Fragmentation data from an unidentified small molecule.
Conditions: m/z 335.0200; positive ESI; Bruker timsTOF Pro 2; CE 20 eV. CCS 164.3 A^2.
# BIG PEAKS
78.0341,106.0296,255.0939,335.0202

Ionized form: [M+H]+
Neutral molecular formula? C15H12BrFN2O
Q: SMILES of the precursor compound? O=C(c1ccccn1)N1CCCc2c(F)cc(Br)cc21
